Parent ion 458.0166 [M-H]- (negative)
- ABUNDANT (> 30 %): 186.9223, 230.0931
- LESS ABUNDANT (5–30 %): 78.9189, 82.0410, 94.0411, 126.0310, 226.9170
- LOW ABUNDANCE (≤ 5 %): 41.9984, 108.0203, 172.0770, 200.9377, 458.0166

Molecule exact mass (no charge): 459.0252
Formula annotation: C20H18BrN3O3S
What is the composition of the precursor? C20H17BrN3O3S-
Assigned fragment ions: 230.0931 C12H12N3O2-, 226.9170 C8H4BrOS-, 186.9223 C6H4BrS-, 126.0310 C4H4N3O2-, 82.0410 C3H4N3-
Annotation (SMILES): O=C(CSc1ccc(Br)cc1)Nc1cn(CCc2ccccc2)nc1C(=O)O
Instrument: Orbitrap ID-X
CE: NCE 30
